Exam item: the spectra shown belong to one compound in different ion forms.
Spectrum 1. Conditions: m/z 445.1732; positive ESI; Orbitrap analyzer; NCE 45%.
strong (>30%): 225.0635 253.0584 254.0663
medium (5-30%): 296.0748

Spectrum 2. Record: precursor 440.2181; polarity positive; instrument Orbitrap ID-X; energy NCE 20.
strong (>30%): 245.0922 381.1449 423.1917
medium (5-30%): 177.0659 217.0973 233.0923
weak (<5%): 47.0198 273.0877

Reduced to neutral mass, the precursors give 422.1840 from 445.1732 as [M+Na]+, 422.1843 from 440.2181 as [M+NH4]+.
1. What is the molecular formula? C24H26N2O5
2. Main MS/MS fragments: from the [M+Na]+ precursor, 254.0663 C12H11N2NaO3+; 253.0584 C12H10N2NaO3+; 225.0635 C11H10N2NaO2+
3. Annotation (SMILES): COc1ccc(NC(=O)c2ccco2)cc1NC(=O)COc1cc(C)ccc1C(C)C
